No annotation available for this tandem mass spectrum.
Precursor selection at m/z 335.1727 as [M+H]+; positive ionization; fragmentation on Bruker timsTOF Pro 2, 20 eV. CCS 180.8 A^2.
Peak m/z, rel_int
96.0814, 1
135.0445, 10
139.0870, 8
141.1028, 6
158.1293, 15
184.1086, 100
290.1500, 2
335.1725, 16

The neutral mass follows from [M+H]+ as 335.1727 - 1.0073 = 334.1654 Da.
Only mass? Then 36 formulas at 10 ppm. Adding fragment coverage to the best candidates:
C14H19FN8O -3.5 ppm, 100%
C16H22N4O4 +3.9 ppm, 100%
C10H23N8O3P +7.0 ppm, 100%
Fragment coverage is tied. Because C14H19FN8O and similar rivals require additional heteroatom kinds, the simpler C16H22N4O4 is chosen (+3.9 ppm; RDBE 8).
Working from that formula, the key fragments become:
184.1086 C8H14N3O2+, loss of C8H9NO2
158.1293 C7H16N3O+, loss of C9H7NO3
141.1028 C7H13N2O+, loss of C9H10N2O3
139.0870 C7H11N2O+, loss of C9H12N2O3
135.0445 C8H7O2+, loss of C8H16N4O2; methylenedioxybenzyl or methoxybenzoyl
Structural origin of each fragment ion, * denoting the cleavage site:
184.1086 *C(=O)NC1CCN(CC(N)=O)CC1
158.1293 *NC1CCN(CC(N)=O)CC1
141.1028 *C1CCN(CC(N)=O)CC1
139.0870 *C1CCN(CC(N)=O)CC1
Output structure C(NC(=O)NC1CCN(CC(N)=O)CC1)c1ccc2c(c1)OCO2, formula C16H22N4O4.
